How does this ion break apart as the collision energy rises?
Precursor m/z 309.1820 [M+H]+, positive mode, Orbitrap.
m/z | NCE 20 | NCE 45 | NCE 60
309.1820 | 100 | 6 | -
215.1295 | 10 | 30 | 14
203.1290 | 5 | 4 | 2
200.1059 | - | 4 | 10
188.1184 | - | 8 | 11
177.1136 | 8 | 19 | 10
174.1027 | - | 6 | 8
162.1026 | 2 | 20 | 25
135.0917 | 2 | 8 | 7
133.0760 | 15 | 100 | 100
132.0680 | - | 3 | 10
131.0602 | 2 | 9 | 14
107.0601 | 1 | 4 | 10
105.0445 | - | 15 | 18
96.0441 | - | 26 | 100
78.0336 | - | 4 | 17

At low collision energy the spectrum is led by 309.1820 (C17H21N6+); at high energy, 133.0760 (C8H9N2+) takes over.
So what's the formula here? C17H20N6. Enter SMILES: c1(N2CC(N(C)c3cc(C)nc4cc(C)nn34)C2)ccccn1. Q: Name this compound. N-{2,5-dimethylpyrazolo[1,5-a]pyrimidin-7-yl}-N-methyl-1-(pyridin-2-yl)azetidin-3-amine.
